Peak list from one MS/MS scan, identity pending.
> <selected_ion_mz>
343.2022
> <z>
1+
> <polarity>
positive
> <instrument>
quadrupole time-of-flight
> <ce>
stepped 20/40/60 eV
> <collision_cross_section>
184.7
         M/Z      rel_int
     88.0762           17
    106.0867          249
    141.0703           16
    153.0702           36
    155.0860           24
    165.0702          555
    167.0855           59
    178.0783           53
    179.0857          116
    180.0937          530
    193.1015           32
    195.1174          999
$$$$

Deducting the [M+H]+ adduct from the precursor gives 343.2022 - 1.0073 = 342.1949 Da.
Against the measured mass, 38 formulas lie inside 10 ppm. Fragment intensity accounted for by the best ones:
C20H26N2O3 +1.7 ppm, 100%
C12H30N4O5S +3.6 ppm, 95%
C18H23FN6 -5.6 ppm, 90%
C16H22N8O +9.5 ppm, 91%
Formula C20H26N2O3 matches the most product ion signal (+1.7 ppm, 9 rings plus double bonds).
Annotated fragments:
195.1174 C15H15+, loss of C5H12N2O3
180.0937 C14H12+, loss of C6H15N2O3
179.0857 C14H11+, loss of C6H16N2O3
178.0783 C14H10+, loss of C6H17N2O3
106.0867 C4H12NO2+, loss of C16H15NO
Putative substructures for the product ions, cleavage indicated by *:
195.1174 *C(c1ccccc1C)c1ccccc1C
106.0867 *NCC(O)COC
Result: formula C20H26N2O3, SMILES COCC(O)CNC(=O)NC(c1ccccc1C)c1ccccc1C
